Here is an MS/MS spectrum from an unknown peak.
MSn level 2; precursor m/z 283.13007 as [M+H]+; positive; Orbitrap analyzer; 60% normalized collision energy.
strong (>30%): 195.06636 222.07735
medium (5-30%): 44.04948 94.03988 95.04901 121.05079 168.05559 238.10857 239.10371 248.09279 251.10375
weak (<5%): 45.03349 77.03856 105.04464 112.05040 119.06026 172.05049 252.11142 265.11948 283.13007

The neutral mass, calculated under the [M+H]+ assumption, is 283.13007 - 1.0073 = 282.1228 Da.
Mass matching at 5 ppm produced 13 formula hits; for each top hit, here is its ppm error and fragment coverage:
C10H19FN2O6 +0.3 ppm, 80%
C14H14N6O -0.4 ppm, 98%
C16H17F3O -1.3 ppm, 17%
C9H14F4N6 +4.2 ppm, 79%
C11H15FN6O2 -4.5 ppm, 19%
The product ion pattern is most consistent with C14H14N6O (mass error -0.4 ppm, RDBE 11).
Fragment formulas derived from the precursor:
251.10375 C13H11N6+, loss of CH4O
248.09279 C14H10N5+, loss of H5NO
239.10371 C12H11N6+, loss of C2H4O
222.07735 C12H8N5+, loss of C2H7NO
44.04948 C2H6N+, loss of C12H9N5O
Fragmentation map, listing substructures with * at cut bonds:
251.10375 *CNc1nc(Nc2ccccc2)nc2nccnc12
239.10371 *Nc1nc(Nc2ccccc2)nc2nccnc12
222.07735 *c1nc(Nc2ccccc2)nc2nccnc12
Structure: N(CCO)c1nc(Nc2ccccc2)nc2nccnc12 (C14H14N6O).
